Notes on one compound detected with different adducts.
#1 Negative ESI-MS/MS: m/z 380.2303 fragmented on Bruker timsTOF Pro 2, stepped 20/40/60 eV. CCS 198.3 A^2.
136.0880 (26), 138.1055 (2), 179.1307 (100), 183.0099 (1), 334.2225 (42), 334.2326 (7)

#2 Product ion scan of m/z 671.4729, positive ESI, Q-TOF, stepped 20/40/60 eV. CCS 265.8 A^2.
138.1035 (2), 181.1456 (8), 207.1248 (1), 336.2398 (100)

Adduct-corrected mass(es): 335.2321 from 380.2303 as [M+HCOO]-; 335.2328 from 671.4729 as [2M+H]+.
formula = C17H29N5O2
fragments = from the [2M+H]+ precursor, 336.2398 C17H30N5O2+; 181.1456 C9H17N4+
smiles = CC(C)c1nnc2n1CCN(C(=O)NCC1CC(C)(C)CO1)C2C
